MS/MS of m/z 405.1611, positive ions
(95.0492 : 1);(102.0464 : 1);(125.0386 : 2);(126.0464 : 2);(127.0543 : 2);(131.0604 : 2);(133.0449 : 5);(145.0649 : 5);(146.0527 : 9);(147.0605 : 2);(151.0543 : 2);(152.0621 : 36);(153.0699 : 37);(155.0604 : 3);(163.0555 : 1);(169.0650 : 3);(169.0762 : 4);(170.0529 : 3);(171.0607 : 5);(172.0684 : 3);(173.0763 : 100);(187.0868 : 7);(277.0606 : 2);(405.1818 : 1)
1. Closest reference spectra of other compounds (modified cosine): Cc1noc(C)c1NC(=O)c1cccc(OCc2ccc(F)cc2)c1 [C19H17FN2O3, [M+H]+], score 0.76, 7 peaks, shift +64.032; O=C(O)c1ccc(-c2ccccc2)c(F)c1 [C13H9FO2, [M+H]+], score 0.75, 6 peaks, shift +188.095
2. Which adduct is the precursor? [M+H]+
3. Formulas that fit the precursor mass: C24H21FN2O3 (+0.5 ppm), C11H23ClF6N6O (+3.0 ppm), C16H28N4O4S2 (-3.4 ppm), C16H34ClO5PS (-3.7 ppm), C19H24N4O4S (+4.9 ppm); 76 CHNOPSFCl formulas within 5 ppm
4. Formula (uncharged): C24H21FN2O3
5. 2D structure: C(C)(C(=O)Nc1cc(C#N)ccc1CCCC(=O)O)c1ccc(F)c2ccccc12
6. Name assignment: ONO-AE3-208
7. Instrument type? Orbitrap ID-X, MSn scans merged into one pseudo-MS2
8. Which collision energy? merged NCE 20/30/40/60
